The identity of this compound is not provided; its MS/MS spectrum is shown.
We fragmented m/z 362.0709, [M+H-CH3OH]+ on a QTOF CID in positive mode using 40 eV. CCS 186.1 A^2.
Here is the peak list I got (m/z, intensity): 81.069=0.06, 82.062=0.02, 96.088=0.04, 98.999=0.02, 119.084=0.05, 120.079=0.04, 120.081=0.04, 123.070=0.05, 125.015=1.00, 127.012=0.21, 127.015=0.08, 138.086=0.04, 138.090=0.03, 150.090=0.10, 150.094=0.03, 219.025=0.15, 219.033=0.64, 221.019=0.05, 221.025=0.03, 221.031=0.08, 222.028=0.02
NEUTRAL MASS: 393.0914
PRECURSOR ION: C17H17ClN3O2S+
FRAGMENTS: 219.033 C11H8ClN2O+; 125.015 C7H6Cl+; 81.069 C6H9+
DIAGNOSTIC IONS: 125.015 = chlorobenzyl
FORMULA: C18H20ClN3O3S
RDBE: 10
GROUPS: ester, amide, methoxy, thioether, benzene ring, pyrazole, aryl chloride
SMILES: COC(=O)C1(NC(=O)c2cnn(Cc3ccccc3Cl)c2)CCSCC1
